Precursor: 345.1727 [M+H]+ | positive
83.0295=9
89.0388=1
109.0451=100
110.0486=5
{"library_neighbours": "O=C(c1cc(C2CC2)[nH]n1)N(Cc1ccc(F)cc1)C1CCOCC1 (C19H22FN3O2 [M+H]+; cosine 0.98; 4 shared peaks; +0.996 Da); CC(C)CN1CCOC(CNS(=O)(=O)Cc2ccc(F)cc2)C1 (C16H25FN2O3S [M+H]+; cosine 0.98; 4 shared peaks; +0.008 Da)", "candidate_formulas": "C18H21FN4O2 (+1.7 ppm), C15H22F2N4O3 (-1.7 ppm), C14H30Cl2N2O3 (+6.0 ppm), C13H27F2N2O4P (-6.5 ppm); 54 CHNOPSFCl formulas within 10 ppm", "formula": "C18H21FN4O2", "name": "N-{1-[(2-fluorophenyl)methyl]piperidin-4-yl}-6-methoxypyridazine-3-carboxamide", "smiles": "N1(Cc2ccccc2F)CCC(NC(=O)c2ccc(OC)nn2)CC1", "instrument": "Bruker timsTOF Pro 2", "collision_energy": "60 eV", "ccs": "181.6"}
